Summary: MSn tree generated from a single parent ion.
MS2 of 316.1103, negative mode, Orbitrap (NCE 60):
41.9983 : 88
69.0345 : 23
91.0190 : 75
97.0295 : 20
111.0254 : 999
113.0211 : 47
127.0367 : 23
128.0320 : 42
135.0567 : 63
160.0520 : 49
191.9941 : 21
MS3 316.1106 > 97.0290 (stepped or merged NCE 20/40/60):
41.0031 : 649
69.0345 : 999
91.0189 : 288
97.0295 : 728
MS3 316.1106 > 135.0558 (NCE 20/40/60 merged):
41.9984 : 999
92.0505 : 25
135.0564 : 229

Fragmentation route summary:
C16H15FN3O3- -(C9H8FNO2)-> C7H7N2O-
1. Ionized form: [M-H]-
2. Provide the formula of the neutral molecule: C16H16FN3O3
3. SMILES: NC(=O)c1cccc(NC(=O)NCCOc2ccc(F)cc2)c1
